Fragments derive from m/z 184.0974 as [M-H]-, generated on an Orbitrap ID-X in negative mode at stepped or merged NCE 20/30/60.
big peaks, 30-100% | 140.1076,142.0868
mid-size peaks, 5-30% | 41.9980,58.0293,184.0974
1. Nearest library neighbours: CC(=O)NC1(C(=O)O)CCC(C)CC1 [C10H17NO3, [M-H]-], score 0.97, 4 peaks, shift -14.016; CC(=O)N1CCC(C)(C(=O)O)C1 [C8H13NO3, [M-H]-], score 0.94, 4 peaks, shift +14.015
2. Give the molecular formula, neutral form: C9H15NO3
3. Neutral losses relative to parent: C2H2O (ketene) to 142.0868; CO2 (carbon dioxide) to 140.1076
4. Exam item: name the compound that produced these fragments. 1-Acetyl-2-piperidineacetic Acid
5. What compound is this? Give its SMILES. CC(=O)N1CCCCC1CC(=O)O
